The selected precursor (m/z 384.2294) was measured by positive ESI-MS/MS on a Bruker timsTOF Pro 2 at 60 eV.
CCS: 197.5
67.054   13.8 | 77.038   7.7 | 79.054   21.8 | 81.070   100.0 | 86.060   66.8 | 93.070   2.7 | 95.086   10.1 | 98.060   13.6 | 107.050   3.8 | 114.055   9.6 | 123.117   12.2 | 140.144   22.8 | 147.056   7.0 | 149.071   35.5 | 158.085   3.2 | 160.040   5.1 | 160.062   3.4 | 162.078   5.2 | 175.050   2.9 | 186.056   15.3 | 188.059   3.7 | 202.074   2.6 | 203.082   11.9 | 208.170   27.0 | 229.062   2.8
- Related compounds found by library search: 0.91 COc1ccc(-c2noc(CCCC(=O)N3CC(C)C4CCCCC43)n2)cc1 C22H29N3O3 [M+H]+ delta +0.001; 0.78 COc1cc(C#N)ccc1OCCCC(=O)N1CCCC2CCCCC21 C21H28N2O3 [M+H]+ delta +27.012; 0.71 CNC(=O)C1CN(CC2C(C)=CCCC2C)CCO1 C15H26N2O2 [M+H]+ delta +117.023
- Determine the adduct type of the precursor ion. [M+H]+
- MONOISOTOPIC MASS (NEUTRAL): 383.2209
- Candidate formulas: C19H30FN3O4 (+0.2 ppm), C20H34NO4P (-1.1 ppm), C22H29N3O3 (+3.2 ppm), C17H29F4N3O2 (+6.6 ppm); 46 CHNOPSFCl formulas within 10 ppm
- Which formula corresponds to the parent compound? C22H29N3O3
- Identify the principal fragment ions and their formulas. 149.071 C8H9N2O+, 86.060 C4H8NO+, 81.070 C6H9+
- Elucidated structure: COc1ccc(-c2noc(CCCC(=O)N3CCCC4CCCCC43)n2)cc1
- Name: 1-(decahydroquinolin-1-yl)-4-[3-(4-methoxyphenyl)-1,2,4-oxadiazol-5-yl]butan-1-one
